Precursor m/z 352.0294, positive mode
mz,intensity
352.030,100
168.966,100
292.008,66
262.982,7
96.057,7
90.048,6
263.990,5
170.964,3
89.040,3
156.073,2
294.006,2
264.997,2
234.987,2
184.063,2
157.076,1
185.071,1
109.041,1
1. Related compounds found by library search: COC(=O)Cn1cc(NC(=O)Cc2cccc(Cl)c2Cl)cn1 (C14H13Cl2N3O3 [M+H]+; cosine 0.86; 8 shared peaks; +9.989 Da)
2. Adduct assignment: [M+H]+
3. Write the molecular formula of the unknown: C14H14BrN3O3
4. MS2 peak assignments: 292.008 C12H11BrN3O+, 262.982 C11H8BrN2O+, 168.966 C7H6Br+, 96.057 C4H6N3+, 90.048 C7H6+
5. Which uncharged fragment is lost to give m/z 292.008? C2H4O2
6. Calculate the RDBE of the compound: 9
7. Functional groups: ester; amide; methoxy; benzene ring; pyrazole; aryl bromide
8. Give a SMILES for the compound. COC(=O)Cn1cc(NC(=O)Cc2ccc(Br)cc2)cn1
9. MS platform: Bruker timsTOF Pro 2
10. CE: 20/40/60 eV combined
11. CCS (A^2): 179.8
